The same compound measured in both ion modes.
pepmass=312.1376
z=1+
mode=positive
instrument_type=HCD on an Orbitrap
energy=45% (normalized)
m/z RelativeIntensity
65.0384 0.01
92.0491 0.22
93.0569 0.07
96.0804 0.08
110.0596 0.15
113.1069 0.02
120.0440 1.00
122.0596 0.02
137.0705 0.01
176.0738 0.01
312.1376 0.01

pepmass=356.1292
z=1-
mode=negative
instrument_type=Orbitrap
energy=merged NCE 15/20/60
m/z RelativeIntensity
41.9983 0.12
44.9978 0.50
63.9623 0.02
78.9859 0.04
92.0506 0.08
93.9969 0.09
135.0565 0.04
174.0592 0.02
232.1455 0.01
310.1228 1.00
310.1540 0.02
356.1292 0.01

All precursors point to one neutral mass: 311.1303 from 312.1376 as [M+H]+, 311.1310 from 356.1292 as [M+HCOO]-.
Question: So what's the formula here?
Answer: C14H21N3O3S
Question: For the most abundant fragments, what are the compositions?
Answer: from the [M+H]+ precursor, 120.0440 C7H6NO+, 110.0596 C6H8NO+, 96.0804 C6H10N+, 93.0569 C6H7N+, 92.0491 C6H6N+
Question: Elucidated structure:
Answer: Cc1ncccc1C(=O)NCC1CCN(S(C)(=O)=O)CC1
